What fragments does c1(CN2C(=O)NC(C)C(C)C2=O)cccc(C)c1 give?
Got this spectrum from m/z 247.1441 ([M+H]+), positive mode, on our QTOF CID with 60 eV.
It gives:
#1 77.039 / 100%
#2 79.055 / 55%
#3 103.055 / 45%
#4 105.070 / 70%
